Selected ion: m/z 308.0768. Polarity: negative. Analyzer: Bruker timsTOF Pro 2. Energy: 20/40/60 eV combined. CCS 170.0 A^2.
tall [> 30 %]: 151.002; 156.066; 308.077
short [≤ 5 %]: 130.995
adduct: [M-H]-
candidate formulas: C7H18ClF2N5O2S (+1.0 ppm), C15H16FNO3S (+1.9 ppm), C16H9F2N5 (+4.8 ppm), C9H18F3NO5S (-5.5 ppm), C18H15NO2S (+5.6 ppm); 49 CHNOPSFCl formulas within 10 ppm
formula: C15H16FNO3S
precursor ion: C15H15FNO3S-
groups: amide; alcohol; benzene ring; thiophene; aryl fluoride
smiles: O=C(NC1(CO)CCOCC1)c1cc2cc(F)ccc2s1
name: 5-fluoro-N-[4-(hydroxymethyl)oxan-4-yl]-1-benzothiophene-2-carboxamide
